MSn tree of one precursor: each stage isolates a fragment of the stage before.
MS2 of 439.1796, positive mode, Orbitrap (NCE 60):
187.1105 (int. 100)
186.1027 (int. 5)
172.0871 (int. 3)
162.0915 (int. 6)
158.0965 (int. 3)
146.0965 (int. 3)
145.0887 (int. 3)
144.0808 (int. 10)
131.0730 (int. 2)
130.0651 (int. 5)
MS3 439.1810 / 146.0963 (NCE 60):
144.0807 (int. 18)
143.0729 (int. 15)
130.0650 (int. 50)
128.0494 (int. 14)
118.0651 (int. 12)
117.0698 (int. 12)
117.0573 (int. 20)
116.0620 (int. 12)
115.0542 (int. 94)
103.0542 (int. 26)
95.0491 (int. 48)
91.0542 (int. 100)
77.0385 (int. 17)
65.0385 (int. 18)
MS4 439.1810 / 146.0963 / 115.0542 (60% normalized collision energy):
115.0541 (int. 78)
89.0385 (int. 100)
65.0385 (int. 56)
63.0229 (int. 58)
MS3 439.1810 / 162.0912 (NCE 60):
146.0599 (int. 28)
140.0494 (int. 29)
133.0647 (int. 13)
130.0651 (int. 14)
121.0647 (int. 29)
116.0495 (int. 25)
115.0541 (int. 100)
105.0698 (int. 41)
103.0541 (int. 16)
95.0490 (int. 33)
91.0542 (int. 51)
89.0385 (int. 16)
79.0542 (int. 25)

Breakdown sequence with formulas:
C23H27N4O3S+, minus C13H15N3O3S gives C10H12N+, minus CH5N gives C9H7+
C23H27N4O3S+, minus C13H15N3O2S gives C10H12NO+
Adduct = [M+H]+
Formula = C23H26N4O3S
Smiles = CC(=O)N1CCc2ccc(S(=O)(=O)Nc3cc(-c4cc(C)cc(C)c4)[nH]n3)cc2CC1
